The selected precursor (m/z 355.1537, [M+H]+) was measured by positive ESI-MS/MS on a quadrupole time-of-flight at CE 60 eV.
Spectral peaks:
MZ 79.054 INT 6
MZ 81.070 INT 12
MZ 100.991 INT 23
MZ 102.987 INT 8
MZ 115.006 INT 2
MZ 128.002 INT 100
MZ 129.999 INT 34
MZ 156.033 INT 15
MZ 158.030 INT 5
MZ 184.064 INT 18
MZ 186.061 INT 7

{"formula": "C16H23ClN4O3", "smiles": "CCN(CC)c1ncc(Cl)c(C(=O)NC2(C(=O)O)CCCCC2)n1"}
